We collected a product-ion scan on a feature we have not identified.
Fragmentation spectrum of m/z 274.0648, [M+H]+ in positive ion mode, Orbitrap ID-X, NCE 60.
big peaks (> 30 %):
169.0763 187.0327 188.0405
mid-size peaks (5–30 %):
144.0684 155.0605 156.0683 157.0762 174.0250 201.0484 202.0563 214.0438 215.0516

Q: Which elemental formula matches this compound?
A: C13H11N3O2S
Q: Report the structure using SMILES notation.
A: Cc1ncsc1-c1nc2ccccc2n1CC(=O)O
Q: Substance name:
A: 2-[2-(4-methyl-1,3-thiazol-5-yl)-1H-1,3-benzodiazol-1-yl]acetic acid
